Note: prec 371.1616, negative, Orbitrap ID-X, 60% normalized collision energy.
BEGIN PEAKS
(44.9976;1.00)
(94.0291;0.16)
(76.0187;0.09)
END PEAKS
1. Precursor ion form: [M+HCOO]-
2. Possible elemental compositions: C19H22N2O3 (+1.1 ppm), C16H26ClF3O (+3.0 ppm), C16H29ClF2S (-3.9 ppm), C18H27ClO3 (-4.5 ppm); 19 CHNOPSFCl formulas within 5 ppm
3. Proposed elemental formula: C19H22N2O3
4. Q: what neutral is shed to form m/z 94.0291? C15H19NO4
5. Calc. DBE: 10
6. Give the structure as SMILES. O=C(NC(C)c1ccccc1)c1ccc(OC2CCOCC2)nc1
